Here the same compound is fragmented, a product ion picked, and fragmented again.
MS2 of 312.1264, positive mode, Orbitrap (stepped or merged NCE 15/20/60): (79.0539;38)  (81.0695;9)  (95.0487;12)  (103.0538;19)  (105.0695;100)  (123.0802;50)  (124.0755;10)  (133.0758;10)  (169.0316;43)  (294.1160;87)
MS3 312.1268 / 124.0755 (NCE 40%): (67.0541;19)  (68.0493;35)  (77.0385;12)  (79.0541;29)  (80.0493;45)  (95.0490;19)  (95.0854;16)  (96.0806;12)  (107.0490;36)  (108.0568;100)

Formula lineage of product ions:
C15H22NO4S+, minus C8H12O3S gives C7H10NO+
adduct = [M+H]+
formula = C15H21NO4S
smiles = Cc1ccc(C)c(S(=O)(=O)N2CCCC2CCC(=O)O)c1
